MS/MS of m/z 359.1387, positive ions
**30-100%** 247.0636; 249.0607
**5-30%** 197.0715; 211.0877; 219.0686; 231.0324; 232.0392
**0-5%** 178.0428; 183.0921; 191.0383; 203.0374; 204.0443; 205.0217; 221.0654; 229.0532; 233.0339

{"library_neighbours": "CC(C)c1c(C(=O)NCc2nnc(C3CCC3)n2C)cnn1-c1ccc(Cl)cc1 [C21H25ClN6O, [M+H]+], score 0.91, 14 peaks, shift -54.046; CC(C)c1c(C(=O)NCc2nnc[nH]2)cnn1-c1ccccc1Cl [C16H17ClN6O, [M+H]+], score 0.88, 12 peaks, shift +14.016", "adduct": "[M+H]+", "candidate_formulas": "C14H28ClO6P (+0.6 ppm), C17H19ClN6O (+1.5 ppm), C16H32Cl2S2 (-2.3 ppm); 91 CHNOPSFCl formulas within 10 ppm", "formula": "C17H19ClN6O", "groups": "amide, benzene ring, pyrazole, aryl chloride", "smiles": "CC(C)c1c(C(=O)NCc2cn(C)nn2)cnn1-c1ccc(Cl)cc1", "name": "1-(4-chlorophenyl)-N-[(1-methyl-1H-1,2,3-triazol-4-yl)methyl]-5-(propan-2-yl)-1H-pyrazole-4-carboxamide", "instrument": "Bruker timsTOF Pro 2", "collision_energy": "40 eV", "ccs": "193.1"}
